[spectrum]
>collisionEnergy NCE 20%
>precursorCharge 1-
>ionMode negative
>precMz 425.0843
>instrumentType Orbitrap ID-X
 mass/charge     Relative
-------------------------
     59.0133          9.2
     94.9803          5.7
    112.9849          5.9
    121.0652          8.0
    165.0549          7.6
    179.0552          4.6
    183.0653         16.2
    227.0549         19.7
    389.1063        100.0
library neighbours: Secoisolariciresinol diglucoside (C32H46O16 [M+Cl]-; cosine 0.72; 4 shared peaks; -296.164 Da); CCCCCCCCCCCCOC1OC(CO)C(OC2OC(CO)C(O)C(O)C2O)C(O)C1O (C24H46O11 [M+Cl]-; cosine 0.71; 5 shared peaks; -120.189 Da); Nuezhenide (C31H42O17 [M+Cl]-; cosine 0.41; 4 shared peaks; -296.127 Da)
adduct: [M+Cl]-
formula: C16H22O11
smiles: CC1OC(=O)CC2C(C(=O)O)=COC(OC3OC(CO)C(O)C(O)C3O)C12
